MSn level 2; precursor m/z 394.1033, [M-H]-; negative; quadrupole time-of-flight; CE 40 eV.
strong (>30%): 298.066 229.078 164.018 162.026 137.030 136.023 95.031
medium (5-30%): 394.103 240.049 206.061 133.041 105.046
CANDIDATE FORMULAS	C21H18FN3O2S (+0.5 ppm), C12H25Cl2F2N5OS (-4.9 ppm), C17H14FN9S (+7.3 ppm); 165 CHNOPSFCl formulas within 10 ppm
FORMULA	C21H18FN3O2S
FRAGMENTS	298.066 C15H12N3O2S-; 164.018 C8H6NOS-; 162.026 C8H6N2S-; 137.030 C7H7NS-; 136.023 C7H6NS-; 133.041 C7H5N2O-; 105.046 C6H5N2-; 95.031 C6H4F-
SMILES	O=C(Nc1sc2c(c1C(=O)NCc1cccnc1)CCC2)c1ccccc1F
